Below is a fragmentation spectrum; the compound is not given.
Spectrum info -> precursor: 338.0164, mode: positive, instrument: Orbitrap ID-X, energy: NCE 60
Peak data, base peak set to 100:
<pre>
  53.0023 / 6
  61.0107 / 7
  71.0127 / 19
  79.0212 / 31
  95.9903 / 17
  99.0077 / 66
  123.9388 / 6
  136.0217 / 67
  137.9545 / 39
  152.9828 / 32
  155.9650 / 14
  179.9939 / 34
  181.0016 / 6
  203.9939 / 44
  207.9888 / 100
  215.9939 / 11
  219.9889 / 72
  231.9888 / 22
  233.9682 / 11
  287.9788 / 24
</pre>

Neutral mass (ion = [M+H]+): 338.0164 - 1.0073 = 337.0091 Da.
5 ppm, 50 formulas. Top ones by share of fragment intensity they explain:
C7H8F5N5OS2 +0.2 ppm, 84%
C9H6F3N5O4S -0.4 ppm, 85%
C8H10F3NO8S +3.6 ppm, 80%
C12H8FN5O2S2 -3.6 ppm, 76%
C14H11NO5S2 +3.7 ppm, 91%
m/z 233.9682 is explained by C14H11NO5S2 as C10H4NO2S2+; no subformula of C9H6F3N5O4S matches it.
Looks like C14H11NO5S2 is the answer: fragments fit, +3.7 ppm, RDBE 10.
Peak-by-peak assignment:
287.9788 C13H6NO3S2+, loss of CH6O2
231.9888 C11H6NOS2+, loss of C3H6O4
219.9889 C10H6NOS2+, loss of C4H6O4
207.9888 C9H6NOS2+, loss of C5H6O4
203.9939 C10H6NS2+, loss of C4H6O5
179.9939 C8H6NS2+, loss of C6H6O5
99.0077 C4H3O3+, loss of C10H9NO2S2
Likely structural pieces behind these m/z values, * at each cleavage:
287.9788 *C(=O)C=CC(=O)Nc1cc(-c2cccs2)sc1C(*)=O
231.9888 *C=CC(=O)Nc1cc(-c2cccs2)sc1*
179.9939 *Nc1cc(-c2cccs2)sc1*
99.0077 *C(=O)C=CC(=O)O
Correct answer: COC(=O)c1sc(-c2cccs2)cc1NC(=O)C=CC(=O)O with formula C14H11NO5S2
Class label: Organoheterocyclic compounds > Bi- and oligothiophenes
